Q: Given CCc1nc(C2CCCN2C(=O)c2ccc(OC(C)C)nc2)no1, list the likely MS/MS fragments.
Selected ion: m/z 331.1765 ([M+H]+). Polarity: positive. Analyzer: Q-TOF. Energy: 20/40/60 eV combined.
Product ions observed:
| m/z | intensité | attribution |
| :-: | :-: | :-: |
| 331.1772 | 3 | C17H23N4O3+ |
| 289.1303 | 31 | C14H17N4O3+ |
| 191.0820 | 13 | C10H11N2O2+ |
| 168.1137 | 26 | C8H14N3O+ |
| 164.0711 | 9 | C9H10NO2+ |
| 122.0242 | 100 | C6H4NO2+ |
| 94.0294 | 16 | C5H4NO+ |
| 70.0659 | 17 | C4H8N+ |
Collision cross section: 183.9
